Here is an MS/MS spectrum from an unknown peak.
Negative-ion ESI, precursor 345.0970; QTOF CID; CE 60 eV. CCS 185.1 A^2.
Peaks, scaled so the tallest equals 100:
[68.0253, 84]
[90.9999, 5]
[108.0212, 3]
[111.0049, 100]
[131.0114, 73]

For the [M-H]- case the neutral comes to 345.0970 + 1.0073 = 346.1043 Da.
92 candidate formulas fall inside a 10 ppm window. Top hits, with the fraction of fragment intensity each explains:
C17H13F3N4O +0.4 ppm, 100%
C12H19FN6OS2 -0.9 ppm, 100%
C11H15FN6O6 +1.6 ppm, 100%
C14H14F4N4O2 -2.9 ppm, 100%
Coverage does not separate C17H13F3N4O from C11H15FN6O6; the formula is C17H13F3N4O (+0.4 ppm, RDBE 12).
Annotated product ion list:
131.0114 C6H2F3-, loss of C11H10N4O
111.0049 C6HF2-, loss of C11H11FN4O
68.0253 C2H2N3-, loss of C15H10F3NO
Suggested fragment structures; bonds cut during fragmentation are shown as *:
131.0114 *c1cc(F)c(F)c(F)c1
68.0253 *n1cncn1
The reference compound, O=C(NC(Cn1cncn1)c1ccccc1)c1cc(F)c(F)c(F)c1, has the formula C17H13F3N4O.
